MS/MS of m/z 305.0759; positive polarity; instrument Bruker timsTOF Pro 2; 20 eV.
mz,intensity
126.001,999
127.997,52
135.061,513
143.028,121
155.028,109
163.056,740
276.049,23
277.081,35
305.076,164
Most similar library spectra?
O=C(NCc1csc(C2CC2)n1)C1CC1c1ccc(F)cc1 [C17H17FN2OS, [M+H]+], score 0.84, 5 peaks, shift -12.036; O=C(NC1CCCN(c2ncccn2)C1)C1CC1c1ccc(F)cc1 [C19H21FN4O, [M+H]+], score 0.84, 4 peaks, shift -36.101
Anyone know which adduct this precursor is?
[M+H-NH3]+
What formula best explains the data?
C15H16FN3O2S
Elemental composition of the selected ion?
C15H14FN2O2S+
Formula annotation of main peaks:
277.081 C14H14FN2OS+, 163.056 C10H8FO+, 143.028 C5H7N2OS+, 135.061 C9H8F+, 126.001 C5H4NOS+
Annotated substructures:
amide, benzene ring, thiazole, aryl fluoride
Q: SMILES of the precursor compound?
Cc1ncsc1C(=O)NCC(Cc1ccc(F)cc1)C(N)=O
